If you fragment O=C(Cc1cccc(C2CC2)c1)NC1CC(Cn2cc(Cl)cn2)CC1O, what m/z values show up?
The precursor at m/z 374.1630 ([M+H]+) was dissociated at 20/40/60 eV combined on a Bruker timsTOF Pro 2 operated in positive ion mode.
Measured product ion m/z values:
Mz=131.0862, abundance=1000, ann=C10H11+
Mz=79.0545, abundance=990, ann=C6H7+
Mz=356.1528, abundance=940, ann=C20H23ClN3O+
Mz=96.0814, abundance=863, ann=C6H10N+
Mz=374.1635, abundance=586, ann=C20H25ClN3O2+
Mz=114.0921, abundance=509, ann=C6H12NO+
Mz=77.0389, abundance=449, ann=C6H5+
Mz=181.0534, abundance=374, ann=C9H10ClN2+
Mz=91.0548, abundance=279, ann=C7H7+
Mz=216.0901, abundance=255, ann=C9H15ClN3O+
Mz=103.0062, abundance=214, ann=C3H4ClN2+
Mz=116.0627, abundance=194, ann=C9H8+
Mz=272.1650, abundance=167, ann=C17H22NO2+
Mz=198.0797, abundance=144, ann=C9H13ClN3+
Mz=115.0549, abundance=96, ann=C9H7+
Mz=97.0652, abundance=88, ann=C6H9O+
Mz=129.0703, abundance=82, ann=C10H9+
CCS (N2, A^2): 188.8
